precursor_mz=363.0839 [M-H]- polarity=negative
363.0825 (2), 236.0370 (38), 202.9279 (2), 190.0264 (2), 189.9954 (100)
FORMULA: C17H20N2O3S2
SMILES: CCOC(=O)c1c(-c2ccco2)csc1NC(=S)NC1CCCC1
INSTRUMENT: Orbitrap ID-X
COLLISION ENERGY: 20% (normalized)
